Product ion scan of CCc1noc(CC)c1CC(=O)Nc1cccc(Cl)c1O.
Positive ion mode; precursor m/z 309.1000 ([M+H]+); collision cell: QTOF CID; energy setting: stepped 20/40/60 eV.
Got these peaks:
77.0385	3
80.0498	3
82.0656	7
83.0493	5
84.0810	6
86.9994	2
110.0603	8
110.0966	4
114.0109	38
124.0759	3
138.0919	31
140.1073	7
142.0059	32
144.0217	3
166.0867	5
170.0008	6
309.1010	100
